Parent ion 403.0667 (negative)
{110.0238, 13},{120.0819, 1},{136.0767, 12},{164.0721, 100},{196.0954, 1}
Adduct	[M-H]-
Formula	C19H21BrN2O3
Smiles	COC(=O)C(Cc1c[nH]c2ccc(Br)cc12)NC(=O)C1CC=CCC1
Instrument	Bruker timsTOF Pro 2
Collision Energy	40 eV
Ccs	184.0
